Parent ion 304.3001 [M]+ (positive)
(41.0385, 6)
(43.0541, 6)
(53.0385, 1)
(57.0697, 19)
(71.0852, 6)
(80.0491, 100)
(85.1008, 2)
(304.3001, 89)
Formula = C21H38N+
Precursor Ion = C21H38N+
Fragments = 80.0491 C5H6N+; 71.0852 C5H11+; 57.0697 C4H9+; 43.0541 C3H7+; 41.0385 C3H5+
Class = Organoheterocyclic compounds > Pyridines and derivatives > Pyridinium derivatives
Smiles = CCCCCCCCCCCCCCCC[n+]1ccccc1
Name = Cetylpyridinium
Instrument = Orbitrap ID-X
Collision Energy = stepped or merged NCE 20/45/60
